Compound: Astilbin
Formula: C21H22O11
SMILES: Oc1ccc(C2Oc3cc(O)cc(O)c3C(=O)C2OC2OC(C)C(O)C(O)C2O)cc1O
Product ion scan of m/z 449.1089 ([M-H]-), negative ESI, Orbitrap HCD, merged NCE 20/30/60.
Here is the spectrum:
               MZ    norm. int. (%)               ion
=====================================================
          65.0030                16             C4HO-
         107.0138                22           C6H3O2-
         123.0451                 9           C7H7O2-
         125.0244                16           C6H5O3-
         150.0323                19           C8H6O3-
         151.0036               100           C7H3O4-
         151.0402                16           C8H7O3-
         152.0115                24           C7H4O4-
         178.9985                15           C8H3O5-
         285.0391                47          C15H9O6-
         303.0492                31
         449.1067                13        C21H21O11-
